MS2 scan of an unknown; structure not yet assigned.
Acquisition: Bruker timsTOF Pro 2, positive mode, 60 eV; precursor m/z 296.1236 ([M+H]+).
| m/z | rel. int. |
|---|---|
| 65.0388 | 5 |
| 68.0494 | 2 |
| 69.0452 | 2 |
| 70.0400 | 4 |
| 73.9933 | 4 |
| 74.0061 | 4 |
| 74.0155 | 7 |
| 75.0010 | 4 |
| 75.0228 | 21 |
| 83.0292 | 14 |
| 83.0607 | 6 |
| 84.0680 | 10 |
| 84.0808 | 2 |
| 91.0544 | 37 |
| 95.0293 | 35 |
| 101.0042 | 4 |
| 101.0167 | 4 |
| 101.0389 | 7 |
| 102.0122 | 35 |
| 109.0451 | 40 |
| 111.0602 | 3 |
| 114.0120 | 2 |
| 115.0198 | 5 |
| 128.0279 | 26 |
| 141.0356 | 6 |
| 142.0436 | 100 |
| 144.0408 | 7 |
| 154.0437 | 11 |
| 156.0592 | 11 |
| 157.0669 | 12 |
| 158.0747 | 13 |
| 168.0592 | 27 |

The [M+H]+ assignment implies a neutral mass of 296.1236 - 1.0073 = 295.1163 Da.
Mass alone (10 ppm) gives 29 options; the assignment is C14H18FN3OS, error +2.9 ppm, RDBE 7.
Formulas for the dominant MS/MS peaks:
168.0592 C7H10N3S+, loss of C7H9FO
142.0436 C5H8N3S+, loss of C9H11FO
128.0279 C4H6N3S+, loss of C10H13FO
109.0451 C7H6F+, loss of C7H13N3OS; fluorobenzyl
102.0122 C2H4N3S+, loss of C12H15FO
95.0293 C6H4F+, loss of C8H15N3OS
91.0544 C7H7+, loss of C7H12FN3OS
Fragments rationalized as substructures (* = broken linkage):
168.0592 *CSc1nnc(C(C)(C)C)[nH]1
128.0279 *CCSc1nnc(*)[nH]1
102.0122 *Sc1nnc(*)[nH]1
95.0293 *c1ccccc1F
So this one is 3-tert-butyl-5-{[2-(2-fluorophenoxy)ethyl]sulfanyl}-4H-1,2,4-triazole, C14H18FN3OS, with SMILES CC(C)(C)c1nnc(SCCOc2ccccc2F)[nH]1.
